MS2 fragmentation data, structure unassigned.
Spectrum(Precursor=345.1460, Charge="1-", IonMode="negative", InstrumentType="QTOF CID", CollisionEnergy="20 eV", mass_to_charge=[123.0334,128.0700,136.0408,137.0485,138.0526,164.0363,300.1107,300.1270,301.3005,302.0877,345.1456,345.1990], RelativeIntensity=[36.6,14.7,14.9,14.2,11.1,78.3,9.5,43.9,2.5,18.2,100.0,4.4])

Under [M-H]-, neutral M equals 345.1460 + 1.0073 = 346.1533 Da.
Even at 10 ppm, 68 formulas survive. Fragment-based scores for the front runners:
C11H22N8O3S -0.8 ppm, 92%
C18H22N2O5 +1.2 ppm, 93%
C15H23FN2O6 -2.1 ppm, 85%
C11H19FN8O4 +5.6 ppm, 92%
C16H19FN6O2 -6.0 ppm, 87%
Fragment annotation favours C18H22N2O5, with a +1.2 ppm error and RDBE of 9.
Interpreting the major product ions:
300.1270 C17H18NO4-, loss of formamide (or NH3 + CO) (CH3NO)
300.1107 C16H16N2O4-, loss of C2H5O
164.0363 C8H6NO3-, loss of C10H15NO2
137.0485 C7H7NO2-, loss of C11H14NO3
136.0408 C7H6NO2-, loss of C11H15NO3
123.0334 C6H5NO2-, loss of C12H16NO3
Hence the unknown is COc1ccc(OC(C)C)c(NC(=O)C(C)NC(=O)c2ccoc2)c1, corresponding to C18H22N2O5.
